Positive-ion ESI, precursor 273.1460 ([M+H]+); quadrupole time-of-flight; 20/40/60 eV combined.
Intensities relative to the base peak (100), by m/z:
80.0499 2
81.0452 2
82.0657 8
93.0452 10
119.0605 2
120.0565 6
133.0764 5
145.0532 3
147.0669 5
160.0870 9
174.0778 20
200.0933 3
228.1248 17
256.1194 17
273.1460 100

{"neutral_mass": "272.1386", "fragments": "256.1194 C13H14N5O+, 228.1248 C12H14N5+, 174.0778 C8H8N5+, 160.0870 C9H10N3+, 147.0669 C7H7N4+, 120.0565 C6H6N3+, 93.0452 C5H5N2+, 82.0657 C5H8N+", "formula": "C13H16N6O", "groups": "amide; aniline nitrogen; piperidine; pyrazole", "smiles": "NC(=O)C1CCN(c2cncc(-n3cccn3)n2)CC1"}
